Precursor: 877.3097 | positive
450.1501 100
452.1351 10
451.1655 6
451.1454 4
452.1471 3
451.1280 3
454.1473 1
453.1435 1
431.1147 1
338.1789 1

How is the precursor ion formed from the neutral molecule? [2M+Na]+. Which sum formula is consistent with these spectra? C19H29N3O4S2. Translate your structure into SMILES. CC(=O)N1CCN(C(=O)C(C)S(=O)(=O)Cc2csc(C3CCCCC3)n2)CC1. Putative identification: 1-(4-acetylpiperazin-1-yl)-2-[(2-cyclohexyl-1,3-thiazol-4-yl)methanesulfonyl]propan-1-one. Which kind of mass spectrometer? Bruker timsTOF Pro 2. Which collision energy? 20 eV. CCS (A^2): 279.1.
